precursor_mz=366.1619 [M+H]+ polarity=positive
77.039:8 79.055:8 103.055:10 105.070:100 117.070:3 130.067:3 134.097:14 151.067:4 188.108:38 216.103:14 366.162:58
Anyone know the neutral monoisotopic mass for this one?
365.1540
Formulas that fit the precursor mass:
C9H23F3N7O3P (-1.6 ppm), C21H20FN3O2 (+1.8 ppm), C19H25FNO3P (-2.7 ppm), C18H24FN3O2S (-7.4 ppm); 73 CHNOPSFCl formulas within 10 ppm
Give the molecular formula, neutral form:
C21H20FN3O2
Present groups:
lactam, benzene ring, aryl fluoride
In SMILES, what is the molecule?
Cc1cc(-c2noc(C3CC(=O)N(CCc4ccccc4)C3)n2)ccc1F
Instrument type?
Bruker timsTOF Pro 2
Collision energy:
20/40/60 eV combined
Collision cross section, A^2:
187.9
